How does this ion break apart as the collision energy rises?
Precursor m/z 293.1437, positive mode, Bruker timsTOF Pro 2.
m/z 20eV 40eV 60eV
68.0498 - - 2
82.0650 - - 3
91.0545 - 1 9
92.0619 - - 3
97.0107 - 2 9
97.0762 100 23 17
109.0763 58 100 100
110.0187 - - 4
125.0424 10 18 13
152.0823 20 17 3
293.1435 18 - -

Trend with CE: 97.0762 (C5H9N2+) dominant early, 109.0763 (C6H9N2+) dominant late.
adduct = [M+H]+
formula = C14H20N4OS
smiles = c1c(C)sc(C)c1CNC(=O)NCc1cnn(C)c1C
name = 1-[(1,5-dimethyl-1H-pyrazol-4-yl)methyl]-3-[(2,5-dimethylthiophen-3-yl)methyl]urea
